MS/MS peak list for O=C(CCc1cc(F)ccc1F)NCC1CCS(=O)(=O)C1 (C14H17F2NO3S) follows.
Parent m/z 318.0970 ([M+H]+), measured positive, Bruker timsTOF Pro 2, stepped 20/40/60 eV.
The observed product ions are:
>30%: 101.0395 121.0458 141.0520 150.0593. 5-30%: 127.0362 133.0327 169.0470 318.0971. <5%: 75.0233 95.0297.
